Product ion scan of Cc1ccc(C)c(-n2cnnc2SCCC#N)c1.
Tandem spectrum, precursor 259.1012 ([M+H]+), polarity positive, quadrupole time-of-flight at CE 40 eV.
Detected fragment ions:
77.038 205 C6H5+
79.054 322
91.054 474 C7H7+
103.055 226 C8H7+
105.070 999 C8H9+
106.078 429 C8H10+
117.058 63
120.081 85
130.066 116
131.074 186
132.081 281
133.077 235
137.043 222
145.074 71
146.084 81
147.093 207
164.040 75
179.064 89
206.076 582 C10H12N3S+
